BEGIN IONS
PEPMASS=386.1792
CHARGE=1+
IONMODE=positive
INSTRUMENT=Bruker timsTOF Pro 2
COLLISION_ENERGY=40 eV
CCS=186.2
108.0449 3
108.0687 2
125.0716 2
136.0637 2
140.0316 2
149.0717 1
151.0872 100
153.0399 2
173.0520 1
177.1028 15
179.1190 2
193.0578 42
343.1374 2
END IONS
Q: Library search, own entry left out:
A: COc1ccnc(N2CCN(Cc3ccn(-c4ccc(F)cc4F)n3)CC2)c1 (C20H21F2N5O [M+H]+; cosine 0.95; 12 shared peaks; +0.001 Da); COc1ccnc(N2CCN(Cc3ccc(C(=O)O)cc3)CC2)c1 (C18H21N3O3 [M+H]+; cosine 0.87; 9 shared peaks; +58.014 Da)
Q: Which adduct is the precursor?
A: [M+H]+
Q: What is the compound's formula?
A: C20H21F2N5O
Q: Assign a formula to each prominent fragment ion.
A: 193.0578 C10H7F2N2+; 177.1028 C10H13N2O+; 151.0872 C8H11N2O+
Q: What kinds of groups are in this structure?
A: methoxy, tertiary amine, benzene ring, pyridine, piperazine, pyrazole, aryl fluoride
Q: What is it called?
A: 1-{[1-(2,6-difluorophenyl)-1H-pyrazol-3-yl]methyl}-4-(4-methoxypyridin-2-yl)piperazine
Q: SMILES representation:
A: COc1ccnc(N2CCN(Cc3ccn(-c4c(F)cccc4F)n3)CC2)c1
